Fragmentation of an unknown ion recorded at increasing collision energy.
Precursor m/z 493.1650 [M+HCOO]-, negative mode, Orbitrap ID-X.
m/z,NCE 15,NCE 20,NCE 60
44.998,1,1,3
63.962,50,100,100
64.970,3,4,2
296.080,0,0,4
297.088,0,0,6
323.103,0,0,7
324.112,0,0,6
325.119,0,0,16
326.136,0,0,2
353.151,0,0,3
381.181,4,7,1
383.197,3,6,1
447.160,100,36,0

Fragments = 447.160 C22H27N2O6S-, 325.119 C18H17N2O4-
Formula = C22H28N2O6S
Smiles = CCOc1cc(C(=O)Nc2ccc(N3CCCS3(=O)=O)cc2)cc(OCC)c1OCC
